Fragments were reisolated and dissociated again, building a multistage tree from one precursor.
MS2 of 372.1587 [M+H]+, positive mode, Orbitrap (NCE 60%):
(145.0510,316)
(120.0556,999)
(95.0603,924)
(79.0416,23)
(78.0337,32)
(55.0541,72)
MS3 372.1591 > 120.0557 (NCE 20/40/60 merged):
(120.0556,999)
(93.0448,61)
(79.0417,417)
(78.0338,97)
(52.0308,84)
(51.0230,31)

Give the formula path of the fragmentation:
C19H23ClN5O+ -(C13H17ClN2O)-> C6H6N3+
FORMULA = C19H22ClN5O
SMILES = N#CNC(=NCCCCCCOc1ccc(Cl)cc1)Nc1ccncc1
